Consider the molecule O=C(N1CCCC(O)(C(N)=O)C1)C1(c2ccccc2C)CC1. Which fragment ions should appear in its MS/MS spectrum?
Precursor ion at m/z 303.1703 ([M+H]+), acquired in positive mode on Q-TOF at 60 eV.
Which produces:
65.039 (3, C5H5+), 91.055 (100, C7H7+), 103.054 (3, C8H7+), 115.055 (15, C9H7+), 116.063 (30, C9H8+), 128.062 (5, C10H8+), 129.070 (12, C10H9+), 131.086 (17, C10H11+)
